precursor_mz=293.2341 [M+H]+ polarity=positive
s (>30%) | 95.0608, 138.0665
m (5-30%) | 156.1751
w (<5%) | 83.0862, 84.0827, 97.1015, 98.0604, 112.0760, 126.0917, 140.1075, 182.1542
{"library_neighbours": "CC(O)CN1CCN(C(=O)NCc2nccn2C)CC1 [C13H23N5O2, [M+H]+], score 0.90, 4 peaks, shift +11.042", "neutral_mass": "292.2263", "formula": "C16H28N4O", "precursor_ion": "C16H29N4O+", "fragments": "156.1751 C10H22N+; 138.0665 C6H8N3O+; 126.0917 C7H12NO+; 95.0608 C5H7N2+; 83.0862 C6H11+", "smiles": "CC(C)CCC1CCCCN1C(=O)NCc1nccn1C", "instrument": "Bruker timsTOF Pro 2", "collision_energy": "40 eV", "ccs": "177.9"}
